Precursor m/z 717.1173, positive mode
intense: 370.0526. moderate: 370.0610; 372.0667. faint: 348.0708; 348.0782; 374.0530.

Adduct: [2M+Na]+
Formula: C14H15F2NO5S
Precursor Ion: C28H30F4N2NaO10S2+
Rdbe: 7
Instrument: Bruker timsTOF Pro 2
Collision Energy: 20 eV
Ccs: 243.4
